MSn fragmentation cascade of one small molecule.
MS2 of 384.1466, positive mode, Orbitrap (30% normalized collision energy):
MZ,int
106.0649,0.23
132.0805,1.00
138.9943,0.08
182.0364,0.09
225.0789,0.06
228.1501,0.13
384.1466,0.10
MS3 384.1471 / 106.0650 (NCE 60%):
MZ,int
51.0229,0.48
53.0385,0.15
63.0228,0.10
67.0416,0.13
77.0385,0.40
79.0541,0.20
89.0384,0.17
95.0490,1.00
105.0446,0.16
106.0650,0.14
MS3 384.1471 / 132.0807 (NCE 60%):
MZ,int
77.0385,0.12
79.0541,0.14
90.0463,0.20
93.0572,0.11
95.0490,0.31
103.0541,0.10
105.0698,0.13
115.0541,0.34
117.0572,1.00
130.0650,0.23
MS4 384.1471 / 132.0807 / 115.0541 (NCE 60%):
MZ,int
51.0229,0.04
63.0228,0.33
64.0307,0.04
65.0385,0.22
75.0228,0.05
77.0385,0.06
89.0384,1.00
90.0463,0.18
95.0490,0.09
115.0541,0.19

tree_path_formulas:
C21H23ClN3O2+, minus C14H15ClN2O2 gives C7H8N+
C21H23ClN3O2+, minus C12H13ClN2O2 gives C9H10N+, minus H3N gives C9H7+
Question: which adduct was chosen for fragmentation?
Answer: [M+H]+
Question: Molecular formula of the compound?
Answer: C21H22ClN3O2
Question: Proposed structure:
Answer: O=C1Nc2ccccc2CCC1N1CCN(C(=O)c2cccc(Cl)c2)CC1
